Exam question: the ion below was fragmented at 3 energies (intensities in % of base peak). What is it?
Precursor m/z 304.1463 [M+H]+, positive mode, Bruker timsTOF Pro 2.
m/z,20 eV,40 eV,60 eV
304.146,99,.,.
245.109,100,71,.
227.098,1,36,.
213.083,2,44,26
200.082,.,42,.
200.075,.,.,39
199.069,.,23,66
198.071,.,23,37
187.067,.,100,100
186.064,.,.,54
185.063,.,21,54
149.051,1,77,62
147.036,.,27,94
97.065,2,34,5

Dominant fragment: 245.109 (C14H14FN2O+) at low energy, 187.067 (C11H8FN2+) at high energy.
Question: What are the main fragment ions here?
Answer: 245.109 C14H14FN2O+, 227.098 C14H12FN2+, 213.083 C13H10FN2+, 200.082 C11H10N3O+, 200.075 C12H9FN2+, 198.071 C13H9FN+, 187.067 C11H8FN2+, 149.051 C8H6FN2+
Question: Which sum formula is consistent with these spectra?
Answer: C16H18FN3O2
Question: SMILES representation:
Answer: CNC(=O)C12CCOCC1CN(c1ccc(F)cc1C#N)C2
